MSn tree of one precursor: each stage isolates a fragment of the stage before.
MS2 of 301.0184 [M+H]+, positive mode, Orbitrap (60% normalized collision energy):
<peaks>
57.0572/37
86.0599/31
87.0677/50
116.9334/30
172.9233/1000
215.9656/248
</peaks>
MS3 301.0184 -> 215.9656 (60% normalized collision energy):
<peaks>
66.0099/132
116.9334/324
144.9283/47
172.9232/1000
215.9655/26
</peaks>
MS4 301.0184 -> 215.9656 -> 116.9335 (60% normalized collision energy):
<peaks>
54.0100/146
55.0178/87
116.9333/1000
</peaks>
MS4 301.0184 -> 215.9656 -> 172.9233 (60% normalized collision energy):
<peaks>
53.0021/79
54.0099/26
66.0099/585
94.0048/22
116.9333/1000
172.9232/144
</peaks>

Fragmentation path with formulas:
C11H14BrN2O3+ -(C4H7NO)-> C7H7BrNO2+ -(C4H5NO2)-> C3H2Br+
C11H14BrN2O3+ -(C4H7NO)-> C7H7BrNO2+ -(C2H5N)-> C5H2BrO2+
Q: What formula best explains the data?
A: C11H13BrN2O3
Q: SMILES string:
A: CCC1C(=O)NCCN1C(=O)c1ccc(Br)o1
